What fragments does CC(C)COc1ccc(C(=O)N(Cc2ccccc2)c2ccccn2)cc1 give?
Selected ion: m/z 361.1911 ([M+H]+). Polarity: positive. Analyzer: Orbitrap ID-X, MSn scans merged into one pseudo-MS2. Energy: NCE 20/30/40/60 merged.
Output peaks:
51.0229 31
57.0698 7 C4H9+
63.0229 3 C5H3+
65.0385 80 C5H5+
78.0337 62 C5H4N+
91.0541 70 C7H7+
93.0334 7 C6H5O+
96.0443 47
111.0440 13
121.0284 100 C7H5O2+
121.0394 95 C6H5N2O+
177.0910 11 C11H13O2+
197.0709 30 C12H9N2O+
253.1334 38 C16H17N2O+
361.1910 6 C23H25N2O2+
